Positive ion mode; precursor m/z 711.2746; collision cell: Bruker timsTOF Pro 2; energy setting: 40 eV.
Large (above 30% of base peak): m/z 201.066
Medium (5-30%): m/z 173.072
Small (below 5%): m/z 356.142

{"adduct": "[2M+H]+", "formula": "C19H18FN3O3", "groups": "amide, nitrile, benzene ring, pyridine, aryl fluoride", "smiles": "N#Cc1c2c(cn(CC(=O)NCCOc3ccc(F)cc3)c1=O)CCC2"}
